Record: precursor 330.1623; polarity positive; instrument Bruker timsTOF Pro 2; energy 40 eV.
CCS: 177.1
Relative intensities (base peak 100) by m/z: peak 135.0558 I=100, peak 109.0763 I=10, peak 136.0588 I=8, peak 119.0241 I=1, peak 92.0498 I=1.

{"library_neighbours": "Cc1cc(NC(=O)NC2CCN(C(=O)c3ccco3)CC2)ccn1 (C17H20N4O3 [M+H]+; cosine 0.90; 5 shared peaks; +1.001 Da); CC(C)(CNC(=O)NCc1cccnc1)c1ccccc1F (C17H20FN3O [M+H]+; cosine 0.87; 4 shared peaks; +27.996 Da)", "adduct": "[M+H]+", "formula": "C18H20FN3O2", "fragments": "135.0558 C7H7N2O+; 109.0763 C6H9N2+", "smiles": "Cc1ccc(NC(=O)NCC2CCOC2c2ccc(F)cc2)cn1", "name": "3-{[(2R,3S)-2-(4-fluorophenyl)oxolan-3-yl]methyl}-1-(6-methylpyridin-3-yl)urea"}
